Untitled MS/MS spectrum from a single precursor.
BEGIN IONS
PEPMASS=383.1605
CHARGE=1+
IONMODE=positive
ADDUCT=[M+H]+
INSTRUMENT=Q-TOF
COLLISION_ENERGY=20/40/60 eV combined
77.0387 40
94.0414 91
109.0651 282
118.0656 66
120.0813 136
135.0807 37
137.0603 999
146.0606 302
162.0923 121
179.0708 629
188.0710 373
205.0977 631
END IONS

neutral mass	382.1529
precursor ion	C21H23N2O5+
fragments	205.0977 C11H13N2O2+, 179.0708 C10H11O3+, 137.0603 C8H9O2+
diagnostic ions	77.0387 = phenyl
formula	C21H22N2O5
rdbe	12
groups	carboxylic acid; amide; methoxy; benzene ring
smiles	c1cc(C(=O)NC(CC(=O)O)c2ccc(OC)cc2)cc2c1N(C(C)=O)CC2
